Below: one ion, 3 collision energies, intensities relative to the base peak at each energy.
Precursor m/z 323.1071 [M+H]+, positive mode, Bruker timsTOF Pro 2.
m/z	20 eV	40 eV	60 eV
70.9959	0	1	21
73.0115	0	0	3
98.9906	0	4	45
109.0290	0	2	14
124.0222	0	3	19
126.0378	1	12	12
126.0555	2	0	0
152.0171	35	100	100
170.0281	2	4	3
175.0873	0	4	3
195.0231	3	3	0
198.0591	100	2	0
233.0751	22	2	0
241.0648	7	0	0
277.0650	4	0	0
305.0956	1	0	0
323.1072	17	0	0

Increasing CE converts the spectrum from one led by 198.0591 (C9H12NO2S+) to one led by 152.0171 (C7H6NOS+).
Formula	C15H18N2O4S
Name	ethyl 5-methyl-2-{2-[(5-methylfuran-2-yl)formamido]ethyl}-1,3-thiazole-4-carboxylate
Smiles	C(=O)(NCCc1nc(C(=O)OCC)c(C)s1)c1ccc(C)o1
